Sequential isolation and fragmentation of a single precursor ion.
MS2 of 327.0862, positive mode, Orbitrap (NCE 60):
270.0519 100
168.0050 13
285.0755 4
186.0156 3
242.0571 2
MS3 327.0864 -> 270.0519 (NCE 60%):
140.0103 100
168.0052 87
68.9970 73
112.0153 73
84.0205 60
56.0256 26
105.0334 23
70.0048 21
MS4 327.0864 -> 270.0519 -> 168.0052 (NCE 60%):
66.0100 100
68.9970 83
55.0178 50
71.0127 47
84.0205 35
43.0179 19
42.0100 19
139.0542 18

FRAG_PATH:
C18H15O6+ -(C3H5O)-> C15H10O5+
Adduct	[M+H]+
Formula	C18H14O6
Smiles	COc1c(OC(C)=O)cc(O)c2c(=O)cc(-c3ccccc3)oc12
